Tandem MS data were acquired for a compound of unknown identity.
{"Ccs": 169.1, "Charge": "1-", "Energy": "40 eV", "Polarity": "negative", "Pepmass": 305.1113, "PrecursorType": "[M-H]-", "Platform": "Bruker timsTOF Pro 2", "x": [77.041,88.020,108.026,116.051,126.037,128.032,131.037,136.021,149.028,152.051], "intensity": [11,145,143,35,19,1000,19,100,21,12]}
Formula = C16H16F2N2O2
Smiles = O=C(CN(CCO)c1ccccc1)Nc1ccc(F)cc1F
